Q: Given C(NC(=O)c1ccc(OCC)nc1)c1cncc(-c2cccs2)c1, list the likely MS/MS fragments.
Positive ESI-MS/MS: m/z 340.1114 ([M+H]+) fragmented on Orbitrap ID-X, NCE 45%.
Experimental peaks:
95.013=16 122.023=64[C6H4NO2+] 147.026=2 150.055=42[C8H8NO2+] 173.029=3[C10H7NS+]
174.037=71[C10H8NS+] 189.048=6[C10H9N2S+] 191.064=65[C10H11N2S+] 192.048=3 294.070=9[C16H12N3OS+]
312.080=100[C16H14N3O2S+] 340.111=12[C18H18N3O2S+]
